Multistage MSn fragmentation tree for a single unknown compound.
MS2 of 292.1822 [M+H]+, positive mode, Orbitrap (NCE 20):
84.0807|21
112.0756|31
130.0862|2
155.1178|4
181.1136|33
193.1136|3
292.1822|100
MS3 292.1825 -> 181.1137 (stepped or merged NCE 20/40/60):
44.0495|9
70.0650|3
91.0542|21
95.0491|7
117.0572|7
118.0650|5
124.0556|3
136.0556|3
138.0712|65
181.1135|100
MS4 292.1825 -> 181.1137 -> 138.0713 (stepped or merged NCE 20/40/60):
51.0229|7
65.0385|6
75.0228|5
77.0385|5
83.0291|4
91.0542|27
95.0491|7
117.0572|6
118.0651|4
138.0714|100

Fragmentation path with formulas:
C16H23FN3O+ -(C6H9NO)-> C10H14FN2+ -(C2H5N)-> C8H9FN+
{"formula": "C16H22FN3O", "smiles": "CC1(C(=O)N2CCN(c3ccccc3F)CC2)CCNC1"}
